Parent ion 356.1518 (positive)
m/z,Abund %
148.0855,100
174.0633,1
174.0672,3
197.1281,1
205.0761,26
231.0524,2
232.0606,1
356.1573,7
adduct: [M+Na]+
candidate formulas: C8H25ClFN9S (-0.1 ppm), C16H29ClNO2P (+0.4 ppm), C16H23N5OS (+0.7 ppm), C12H26ClF2N3O3 (-1.5 ppm); 32 CHNOPSFCl formulas within 10 ppm
formula: C16H23N5OS
smiles: CCC1CCc2nc(NC(=O)NCCc3ccn(C)n3)sc2C1
instrument: Bruker timsTOF Pro 2
collision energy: 20 eV
ccs: 192.7
